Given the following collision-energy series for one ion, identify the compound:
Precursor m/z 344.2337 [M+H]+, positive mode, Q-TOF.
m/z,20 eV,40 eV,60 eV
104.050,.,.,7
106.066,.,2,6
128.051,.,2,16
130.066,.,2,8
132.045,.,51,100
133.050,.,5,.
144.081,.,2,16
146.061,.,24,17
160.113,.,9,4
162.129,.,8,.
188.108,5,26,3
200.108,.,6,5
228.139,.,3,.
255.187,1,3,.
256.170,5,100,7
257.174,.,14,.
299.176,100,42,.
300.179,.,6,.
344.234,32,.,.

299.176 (C18H23N2O2+) dominates at low energy and 132.045 (C8H6NO+) at high energy.
Fragments	299.176 C18H23N2O2+; 256.170 C17H22NO+; 188.108 C12H14NO+; 146.061 C9H8NO+; 144.081 C10H10N+; 132.045 C8H6NO+; 128.051 C9H6N+
Formula	C20H29N3O2
Smiles	CN(C)C(=O)N1CCC(C(=O)N2CCCCCc3ccccc32)CC1
